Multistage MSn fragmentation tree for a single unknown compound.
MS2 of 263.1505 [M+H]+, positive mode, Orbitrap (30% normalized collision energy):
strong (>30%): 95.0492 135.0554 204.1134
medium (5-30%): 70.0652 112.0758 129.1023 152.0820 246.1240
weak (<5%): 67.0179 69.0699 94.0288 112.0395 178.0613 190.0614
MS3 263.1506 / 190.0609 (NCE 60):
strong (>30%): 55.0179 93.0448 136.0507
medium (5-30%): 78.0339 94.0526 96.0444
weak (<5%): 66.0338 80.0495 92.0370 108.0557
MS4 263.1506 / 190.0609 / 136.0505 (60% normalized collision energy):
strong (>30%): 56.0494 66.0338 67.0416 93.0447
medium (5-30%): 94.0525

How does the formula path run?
C13H19N4O2+, minus C4H11N gives C9H8N3O2+, minus C3H2O gives C6H6N3O+
formula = C13H18N4O2
smiles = c1nc(C)nc(C)c1C(=O)NC1(CC(N)=O)CCC1
